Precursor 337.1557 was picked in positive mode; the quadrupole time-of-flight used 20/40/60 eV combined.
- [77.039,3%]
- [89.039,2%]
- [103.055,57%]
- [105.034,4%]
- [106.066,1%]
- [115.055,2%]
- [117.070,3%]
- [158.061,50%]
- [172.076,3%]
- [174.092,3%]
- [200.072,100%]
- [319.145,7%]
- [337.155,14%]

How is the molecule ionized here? [M+H]+. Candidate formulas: C13H26ClN4O2P (+0.7 ppm), C13H20N8OS (+1.0 ppm), C20H20N2O3 (+3.1 ppm); 52 CHNOPSFCl formulas within 10 ppm. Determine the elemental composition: C20H20N2O3. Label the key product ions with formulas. 319.145 C20H19N2O2+, 200.072 C12H10NO2+, 158.061 C10H8NO+, 105.034 C7H5O+, 103.055 C8H7+. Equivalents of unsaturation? 12. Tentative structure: COCc1ccc(NC(=O)CCc2ncc(-c3ccccc3)o2)cc1.
